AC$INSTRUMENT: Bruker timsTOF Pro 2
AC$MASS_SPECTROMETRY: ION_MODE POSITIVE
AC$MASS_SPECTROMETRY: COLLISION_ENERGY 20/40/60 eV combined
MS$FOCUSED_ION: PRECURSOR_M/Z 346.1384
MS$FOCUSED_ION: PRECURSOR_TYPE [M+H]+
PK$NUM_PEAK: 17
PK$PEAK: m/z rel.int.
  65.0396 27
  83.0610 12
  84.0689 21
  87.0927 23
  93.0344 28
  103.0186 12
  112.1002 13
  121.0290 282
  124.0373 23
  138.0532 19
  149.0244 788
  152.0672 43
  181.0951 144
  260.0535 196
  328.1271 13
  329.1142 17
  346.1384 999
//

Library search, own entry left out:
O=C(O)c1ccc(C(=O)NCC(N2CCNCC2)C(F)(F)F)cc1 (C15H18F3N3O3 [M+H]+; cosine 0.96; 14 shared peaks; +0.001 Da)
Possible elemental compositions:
C11H20N7O4P (-0.9 ppm), C13H23F3NO4P (-1.6 ppm), C15H18F3N3O3 (+3.2 ppm), C12H22F3N3O3S (-6.6 ppm); 66 CHNOPSFCl formulas within 10 ppm
Candidate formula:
C15H18F3N3O3
Calculated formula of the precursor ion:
C15H19F3N3O3+
Main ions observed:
260.0535 C11H9F3NO3+, 181.0951 C7H12F3N2+, 152.0672 C6H9F3N+, 149.0244 C8H5O3+
Proposed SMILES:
C1CNCCN1C(CNC(=O)c1cccc(C(=O)O)c1)C(F)(F)F
